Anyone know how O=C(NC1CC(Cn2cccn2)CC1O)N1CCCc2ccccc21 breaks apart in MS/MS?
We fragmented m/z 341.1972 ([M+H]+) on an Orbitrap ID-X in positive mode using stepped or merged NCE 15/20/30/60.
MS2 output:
# large
69.0444 [C3H5N2+], 79.0539 [C6H7+], 106.0649 [C7H8N+], 134.0964 [C9H12N+], 208.1082 [C10H14N3O2+], 323.1870 [C19H23N4O+]
# medium
132.0443 [C8H6NO+], 190.0976 [C10H12N3O+]
